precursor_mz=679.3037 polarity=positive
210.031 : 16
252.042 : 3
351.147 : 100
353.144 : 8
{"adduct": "[2M+Na]+", "neutral_mass": "328.1569", "formula": "C14H24N4O3S", "name": "1,2-dimethyl-N-[3-(3-methylpiperidin-1-yl)-3-oxopropyl]-1H-imidazole-4-sulfonamide", "smiles": "Cc1nc(S(=O)(=O)NCCC(=O)N2CCCC(C)C2)cn1C", "instrument": "Bruker timsTOF Pro 2", "collision_energy": "60 eV", "ccs": "251.5"}
